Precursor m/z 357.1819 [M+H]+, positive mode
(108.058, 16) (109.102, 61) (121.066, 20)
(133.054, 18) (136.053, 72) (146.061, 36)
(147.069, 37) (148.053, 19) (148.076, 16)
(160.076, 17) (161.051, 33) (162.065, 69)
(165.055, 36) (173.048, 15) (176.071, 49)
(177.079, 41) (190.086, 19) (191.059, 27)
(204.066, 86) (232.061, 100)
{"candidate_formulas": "C20H24N2O4 (+2.9 ppm), C20H24F4O (-4.8 ppm), C15H30F2N2OS2 (-6.0 ppm), C25H24O2 (-8.4 ppm); 58 CHNOPSFCl formulas within 10 ppm", "formula": "C20H24N2O4", "precursor_ion": "C20H25N2O4+", "fragments": "232.061 C12H10NO4+, 204.066 C11H10NO3+, 176.071 C10H10NO2+, 136.053 C8H8O2+, 109.102 C8H13+", "smiles": "COc1ccc(OC)c(-c2cc(C(=O)NCC3(C4CC4)CCC3)no2)c1", "instrument": "Bruker timsTOF Pro 2", "collision_energy": "40 eV", "ccs": "191.5"}
